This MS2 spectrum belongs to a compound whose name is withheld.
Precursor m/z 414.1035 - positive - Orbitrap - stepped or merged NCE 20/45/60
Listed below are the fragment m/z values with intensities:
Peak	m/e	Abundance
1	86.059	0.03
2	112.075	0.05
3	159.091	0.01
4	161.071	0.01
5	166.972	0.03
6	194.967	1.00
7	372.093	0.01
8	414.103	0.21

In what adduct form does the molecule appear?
[M+H]+
What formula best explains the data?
C21H20ClN3O2S
Structure, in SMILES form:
CC(=O)N1CCN(c2ccccc2NC(=O)c2sc3ccccc3c2Cl)CC1
